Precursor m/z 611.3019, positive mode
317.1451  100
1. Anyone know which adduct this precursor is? [2M+Na]+
2. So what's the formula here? C13H21F3N2O2
3. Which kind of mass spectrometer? Bruker timsTOF Pro 2
4. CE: 20 eV
5. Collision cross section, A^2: 227.0
